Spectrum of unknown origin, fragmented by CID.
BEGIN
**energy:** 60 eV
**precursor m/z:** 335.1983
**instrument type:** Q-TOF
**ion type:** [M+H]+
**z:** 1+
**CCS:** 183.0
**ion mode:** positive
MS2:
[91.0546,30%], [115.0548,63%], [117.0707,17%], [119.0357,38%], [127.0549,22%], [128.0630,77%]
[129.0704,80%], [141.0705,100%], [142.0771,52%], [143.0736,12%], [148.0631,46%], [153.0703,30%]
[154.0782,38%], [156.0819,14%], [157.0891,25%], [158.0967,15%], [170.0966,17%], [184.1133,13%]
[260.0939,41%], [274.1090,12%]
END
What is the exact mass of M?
334.1906
Formula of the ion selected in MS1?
C19H23N6+
Interpret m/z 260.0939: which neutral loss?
C4H13N
Key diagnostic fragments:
91.0546 = benzyl/tropylium
Give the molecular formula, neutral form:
C19H22N6
Molecular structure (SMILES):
CN1CCC2(CC1)CN(c1ncnc3[nH]ncc13)Cc1ccccc12
